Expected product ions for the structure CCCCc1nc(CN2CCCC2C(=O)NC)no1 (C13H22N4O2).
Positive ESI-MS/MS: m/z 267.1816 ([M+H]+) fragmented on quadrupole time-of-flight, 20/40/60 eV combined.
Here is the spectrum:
70.0651 999
141.1027 926
208.1450 394
82.0652 314
267.1821 80
